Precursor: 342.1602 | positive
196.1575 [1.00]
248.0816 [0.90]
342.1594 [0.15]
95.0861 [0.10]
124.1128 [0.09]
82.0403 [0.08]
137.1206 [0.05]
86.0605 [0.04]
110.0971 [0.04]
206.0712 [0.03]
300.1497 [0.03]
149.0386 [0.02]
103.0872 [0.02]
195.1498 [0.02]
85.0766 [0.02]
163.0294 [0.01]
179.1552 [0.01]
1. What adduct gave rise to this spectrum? [M+H]+
2. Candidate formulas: C14H20F5N3O (+0.8 ppm), C14H23N5O3S (+2.2 ppm), C13H26Cl2FN5 (-5.9 ppm); 45 CHNOPSFCl formulas within 10 ppm
3. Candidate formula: C14H23N5O3S
4. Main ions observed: 300.1497 C12H22N5O2S+, 248.0816 C7H14N5O3S+, 137.1206 C9H15N+, 124.1128 C8H14N+, 110.0971 C7H12N+, 95.0861 C7H11+, 86.0605 C4H8NO+, 82.0403 C3H4N3+
5. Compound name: 1-{4-[(1-methyl-1H-1,2,3-triazol-5-yl)sulfonyl]-1,4-diazaspiro[5.5]undecan-1-yl}ethan-1-one
6. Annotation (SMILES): CC(=O)N1CCN(S(=O)(=O)c2cnnn2C)CC12CCCCC2
7. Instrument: Bruker timsTOF Pro 2
8. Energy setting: 20 eV
9. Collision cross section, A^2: 176.1
